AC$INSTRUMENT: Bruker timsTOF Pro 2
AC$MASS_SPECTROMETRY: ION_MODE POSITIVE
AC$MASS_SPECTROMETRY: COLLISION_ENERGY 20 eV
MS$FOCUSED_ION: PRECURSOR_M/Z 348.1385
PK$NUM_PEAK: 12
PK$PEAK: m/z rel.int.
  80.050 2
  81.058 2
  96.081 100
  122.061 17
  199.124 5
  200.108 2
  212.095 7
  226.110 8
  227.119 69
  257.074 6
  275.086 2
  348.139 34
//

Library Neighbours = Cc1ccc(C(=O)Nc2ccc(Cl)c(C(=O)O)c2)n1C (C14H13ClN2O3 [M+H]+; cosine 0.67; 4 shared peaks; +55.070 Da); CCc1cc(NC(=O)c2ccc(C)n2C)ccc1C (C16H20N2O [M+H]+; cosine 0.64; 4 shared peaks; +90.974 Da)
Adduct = [M+H]+
Candidate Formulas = C17H21N3O3S (+2.5 ppm), C11H23F2N3O5S (-4.1 ppm), C11H26ClN3O5S (+8.8 ppm); 73 CHNOPSFCl formulas within 10 ppm
Formula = C17H21N3O3S
Fragments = 227.119 C14H15N2O+, 226.110 C14H14N2O+, 212.095 C13H12N2O+, 122.061 C7H8NO+, 96.081 C6H10N+
Smiles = n1(C)c(C)ccc1C(=O)Nc1ccc(C)c(S(=O)(=O)NC2CC2)c1
